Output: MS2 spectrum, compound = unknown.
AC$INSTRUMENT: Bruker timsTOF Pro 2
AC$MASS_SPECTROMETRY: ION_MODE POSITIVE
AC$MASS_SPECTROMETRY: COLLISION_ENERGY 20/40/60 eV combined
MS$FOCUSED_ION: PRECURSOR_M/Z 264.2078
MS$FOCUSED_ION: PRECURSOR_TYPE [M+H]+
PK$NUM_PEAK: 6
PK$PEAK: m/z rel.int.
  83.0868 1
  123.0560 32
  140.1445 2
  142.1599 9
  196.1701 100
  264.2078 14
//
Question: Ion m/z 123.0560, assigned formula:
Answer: C6H7N2O+
Question: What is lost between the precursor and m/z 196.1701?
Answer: C3H4N2
Question: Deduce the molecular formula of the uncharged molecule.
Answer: C15H25N3O
Question: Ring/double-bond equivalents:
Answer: 5
Question: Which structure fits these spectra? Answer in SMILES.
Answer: C(CC(=O)N1CCCC(CCC)CC1)n1cccn1
Question: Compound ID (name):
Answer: 1-(4-propylazepan-1-yl)-3-(1H-pyrazol-1-yl)propan-1-one
